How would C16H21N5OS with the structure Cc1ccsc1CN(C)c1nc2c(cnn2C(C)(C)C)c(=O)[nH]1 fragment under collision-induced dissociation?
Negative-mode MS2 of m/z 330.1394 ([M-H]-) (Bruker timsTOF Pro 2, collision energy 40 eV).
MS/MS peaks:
[133.0148, 27] [135.0306, 28] [163.0495, 132] [164.0577, 463] [176.0578, 24] [191.0934, 41] [220.1206, 999] [232.1205, 62] [258.0457, 65] [274.0780, 36] [300.1031, 36] [330.1399, 40]
